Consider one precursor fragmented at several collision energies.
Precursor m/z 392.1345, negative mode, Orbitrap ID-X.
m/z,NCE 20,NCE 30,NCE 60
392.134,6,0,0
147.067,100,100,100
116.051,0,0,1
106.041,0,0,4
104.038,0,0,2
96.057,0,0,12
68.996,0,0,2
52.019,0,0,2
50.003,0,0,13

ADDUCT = [M-H]-
FRAGMENTS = 147.067 C7H7N4-
FORMULA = C18H18F3N5O2
SMILES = O(Cc1ccc(CNC(=O)Nc2ccnc3cc(C)nn23)cc1)CC(F)(F)F
